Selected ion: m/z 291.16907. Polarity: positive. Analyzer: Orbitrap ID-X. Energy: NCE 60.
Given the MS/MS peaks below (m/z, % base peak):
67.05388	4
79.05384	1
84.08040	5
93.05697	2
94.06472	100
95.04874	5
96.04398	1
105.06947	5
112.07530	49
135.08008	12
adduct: [M+H]+
formula: C16H22N2O3
smiles: COc1cccc(CCNC(=O)C2CC3OCCC3N2)c1
name: rac-(3aR,5R,6aR)-N-[2-(3-methoxyphenyl)ethyl]-hexahydro-2H-furo[3,2-b]pyrrole-5-carboxamide
